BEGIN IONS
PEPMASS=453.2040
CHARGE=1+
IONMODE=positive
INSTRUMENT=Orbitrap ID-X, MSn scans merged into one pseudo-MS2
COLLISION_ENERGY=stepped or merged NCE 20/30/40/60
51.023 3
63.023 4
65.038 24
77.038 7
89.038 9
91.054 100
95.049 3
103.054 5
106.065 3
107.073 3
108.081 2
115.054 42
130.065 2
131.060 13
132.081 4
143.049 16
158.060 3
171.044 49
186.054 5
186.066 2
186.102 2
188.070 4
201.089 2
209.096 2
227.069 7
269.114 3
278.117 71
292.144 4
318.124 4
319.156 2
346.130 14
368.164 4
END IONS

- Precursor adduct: [M+H]+
- Top-ranked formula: C26H24N6O2
- Write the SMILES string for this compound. CC1=C(C(=O)Nc2ccccc2C)C(c2ccccc2OCc2ccccc2)n2nnnc2N1
- Putative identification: 7-[2-(benzyloxy)phenyl]-5-methyl-N-(2-methylphenyl)-4,7-dihydrotetraazolo[1,5-a]pyrimidine-6-carboxamide
